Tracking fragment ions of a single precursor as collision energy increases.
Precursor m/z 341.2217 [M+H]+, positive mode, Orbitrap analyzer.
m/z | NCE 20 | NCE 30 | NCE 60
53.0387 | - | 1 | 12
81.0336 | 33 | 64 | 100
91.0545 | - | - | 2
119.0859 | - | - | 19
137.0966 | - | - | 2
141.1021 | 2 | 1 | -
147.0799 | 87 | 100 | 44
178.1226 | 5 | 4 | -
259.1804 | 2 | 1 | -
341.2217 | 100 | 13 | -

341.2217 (C21H29N2O2+) is most intense at low collision energy but is overtaken by 81.0336 (C5H5O+) at high collision energy.
Q: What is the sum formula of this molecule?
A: C21H28N2O2
Q: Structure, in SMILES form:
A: Cc1cc(C)c(C(=O)NCC2CCN(Cc3ccco3)CC2)c(C)c1
